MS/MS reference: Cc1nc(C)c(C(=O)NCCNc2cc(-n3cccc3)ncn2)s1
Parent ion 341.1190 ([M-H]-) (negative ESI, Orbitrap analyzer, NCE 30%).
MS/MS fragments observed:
strong (>30%): 41.9980 228.0882
medium (5-30%): 70.9955 112.0220 159.0667
weak (<5%): 341.1177
